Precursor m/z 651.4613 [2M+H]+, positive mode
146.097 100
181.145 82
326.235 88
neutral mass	325.2266
formula	C19H27N5
smiles	CC(C)c1nnc2n1CC(NC1CCCNc3ccccc31)CC2
instrument	Bruker timsTOF Pro 2
collision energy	40 eV
ccs	274.7
